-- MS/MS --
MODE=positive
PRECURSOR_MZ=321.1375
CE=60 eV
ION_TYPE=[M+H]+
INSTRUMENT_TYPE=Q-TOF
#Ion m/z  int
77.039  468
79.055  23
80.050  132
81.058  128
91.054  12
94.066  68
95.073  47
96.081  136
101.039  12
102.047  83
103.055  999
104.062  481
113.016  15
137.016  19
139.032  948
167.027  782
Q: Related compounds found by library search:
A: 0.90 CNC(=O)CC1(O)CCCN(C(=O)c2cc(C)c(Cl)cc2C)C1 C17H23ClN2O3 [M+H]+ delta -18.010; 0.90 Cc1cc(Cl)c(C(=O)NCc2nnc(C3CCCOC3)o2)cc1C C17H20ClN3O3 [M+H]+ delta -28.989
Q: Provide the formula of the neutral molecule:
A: C17H21ClN2O2
Q: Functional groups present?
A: amide; benzene ring; aryl chloride
Q: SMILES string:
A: Cc1cc(Cl)c(C(=O)NC(C)Cc2c(C)noc2C)cc1C
Q: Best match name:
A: 2-chloro-N-[1-(3,5-dimethyl-1,2-oxazol-4-yl)propan-2-yl]-4,5-dimethylbenzamide
